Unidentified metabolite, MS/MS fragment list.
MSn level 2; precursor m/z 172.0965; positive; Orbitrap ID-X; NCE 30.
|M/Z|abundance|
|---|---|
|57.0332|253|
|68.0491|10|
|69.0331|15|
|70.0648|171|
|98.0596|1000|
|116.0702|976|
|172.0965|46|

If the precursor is [M+H]+, then M = 172.0965 - 1.0073 = 171.0892 Da.
Only C8H13NO3 fits within 5 ppm (-1.9 ppm, RDBE 3).
Top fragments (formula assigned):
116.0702 C5H10NO2+, loss of C3H4O
98.0596 C5H8NO+, loss of C3H6O2 (methyl acetate or propionic acid)
70.0648 C4H8N+, loss of C4H6O3; pyrrolinium (proline/pyrrolidine immonium)
57.0332 C3H5O+, loss of C5H9NO2
Fragment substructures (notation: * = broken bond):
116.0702 *N1CCC(C(=O)O)C1
70.0648 *C1CCN(*)C1
57.0332 *C(=O)CC
So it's CCC(=O)N1CCC(C(=O)O)C1, which fits C8H13NO3.
